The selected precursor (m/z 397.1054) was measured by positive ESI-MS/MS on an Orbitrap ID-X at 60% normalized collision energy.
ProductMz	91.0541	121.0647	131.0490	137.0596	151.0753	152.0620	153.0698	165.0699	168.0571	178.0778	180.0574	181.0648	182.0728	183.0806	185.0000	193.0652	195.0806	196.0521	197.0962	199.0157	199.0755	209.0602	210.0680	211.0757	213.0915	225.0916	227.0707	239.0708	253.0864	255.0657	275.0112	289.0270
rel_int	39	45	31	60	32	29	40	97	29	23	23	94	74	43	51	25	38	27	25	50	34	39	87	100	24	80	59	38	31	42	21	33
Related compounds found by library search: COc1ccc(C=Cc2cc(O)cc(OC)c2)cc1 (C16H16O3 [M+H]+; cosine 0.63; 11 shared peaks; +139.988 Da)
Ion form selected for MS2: [M+H]+
Which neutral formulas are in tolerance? C19H25O3PS2 (-0.4 ppm), C18H21O8P (+1.8 ppm), C11H26Cl2N4O5S (-5.0 ppm); 105 CHNOPSFCl formulas within 5 ppm
Best-fit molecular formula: C18H21O8P
Annotate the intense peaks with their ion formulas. 253.0864 C16H13O3+, 199.0157 C8H8O4P+, 185.0000 C7H6O4P+, 151.0753 C9H11O2+, 137.0596 C8H9O2+, 131.0490 C9H7O+, 121.0647 C8H9O+, 91.0541 C7H7+
Predicted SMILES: COc1ccc(C=Cc2cc(OC)c(OC)c(OC)c2)cc1OP(=O)(O)O
Record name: Fosbretabulin
